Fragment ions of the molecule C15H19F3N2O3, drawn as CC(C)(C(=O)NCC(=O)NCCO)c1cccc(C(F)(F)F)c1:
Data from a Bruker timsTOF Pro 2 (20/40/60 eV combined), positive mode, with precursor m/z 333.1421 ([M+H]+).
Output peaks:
intense: 159.0423, 187.0735
moderate: 101.0716, 109.0453, 244.0932, 272.0907, 315.1316
Ion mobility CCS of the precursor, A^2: 177.6
